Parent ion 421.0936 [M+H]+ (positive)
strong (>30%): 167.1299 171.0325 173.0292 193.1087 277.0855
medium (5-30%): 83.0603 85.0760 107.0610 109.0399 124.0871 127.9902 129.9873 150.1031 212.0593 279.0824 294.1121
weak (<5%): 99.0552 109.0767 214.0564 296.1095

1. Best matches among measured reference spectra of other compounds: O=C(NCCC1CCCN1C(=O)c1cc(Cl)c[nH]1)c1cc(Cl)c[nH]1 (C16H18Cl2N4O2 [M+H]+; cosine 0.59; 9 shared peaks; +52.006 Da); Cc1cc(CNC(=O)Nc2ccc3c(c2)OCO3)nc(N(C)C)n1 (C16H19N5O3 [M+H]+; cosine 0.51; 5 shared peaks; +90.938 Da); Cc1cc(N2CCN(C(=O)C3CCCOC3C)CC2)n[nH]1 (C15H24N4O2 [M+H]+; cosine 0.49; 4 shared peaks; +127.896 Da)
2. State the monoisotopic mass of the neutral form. 420.0868
3. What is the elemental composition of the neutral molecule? C18H18Cl2N6O2
4. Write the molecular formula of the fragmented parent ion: C18H19Cl2N6O2+
5. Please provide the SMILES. Cn1cc(C2CN(C(=O)c3cc(Cl)c[nH]3)CCN2C(=O)c2cc(Cl)c[nH]2)cn1
6. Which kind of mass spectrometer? Bruker timsTOF Pro 2
7. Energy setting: 40 eV
8. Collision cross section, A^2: 206.5
